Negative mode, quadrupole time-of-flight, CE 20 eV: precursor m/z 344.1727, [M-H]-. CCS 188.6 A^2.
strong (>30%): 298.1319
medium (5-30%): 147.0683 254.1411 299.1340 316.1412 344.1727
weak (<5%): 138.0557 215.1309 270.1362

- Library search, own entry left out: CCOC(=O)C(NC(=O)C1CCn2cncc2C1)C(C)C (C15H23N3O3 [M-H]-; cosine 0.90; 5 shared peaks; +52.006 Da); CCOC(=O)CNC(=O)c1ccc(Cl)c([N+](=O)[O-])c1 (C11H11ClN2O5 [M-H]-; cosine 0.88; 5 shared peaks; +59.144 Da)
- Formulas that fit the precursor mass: C17H23N5O3 (-0.3 ppm), C17H31NO2S2 (+1.0 ppm), C15H22F3N5O (+6.8 ppm); 36 CHNOPSFCl formulas within 10 ppm
- Molecular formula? C17H23N5O3
- What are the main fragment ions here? 316.1412 C15H18N5O3-; 298.1319 C15H16N5O2-; 270.1362 C14H16N5O-; 254.1411 C14H16N5-; 147.0683 C7H7N4-; 138.0557 C7H8NO2-
- Resolved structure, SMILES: c12cnn(C)c1nccc2N1CCC(C(=O)NCC(=O)OCC)CC1
